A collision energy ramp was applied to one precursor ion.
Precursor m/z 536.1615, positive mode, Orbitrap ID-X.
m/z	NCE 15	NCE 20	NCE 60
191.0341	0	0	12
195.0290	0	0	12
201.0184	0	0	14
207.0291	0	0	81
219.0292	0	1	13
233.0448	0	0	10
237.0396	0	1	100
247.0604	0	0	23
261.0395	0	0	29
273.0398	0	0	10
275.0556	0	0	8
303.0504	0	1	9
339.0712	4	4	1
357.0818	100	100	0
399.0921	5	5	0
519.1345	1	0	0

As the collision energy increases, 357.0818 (C15H17O10+) gives way to 237.0396 (C11H9O6+) as the dominant ion.
ADDUCT: [M+NH4]+
FRAGMENTS: 357.0818 C15H17O10+; 261.0395 C13H9O6+; 237.0396 C11H9O6+; 233.0448 C12H9O5+; 219.0292 C11H7O5+; 207.0291 C10H7O5+; 201.0184 C11H5O4+; 195.0290 C9H7O5+
FORMULA: C21H26O15
SMILES: O=c1ccc2c(O)c(C3OC(CO)C(O)C(O)C3O)c(O)c(OC3OC(CO)C(O)C(O)C3O)c2o1
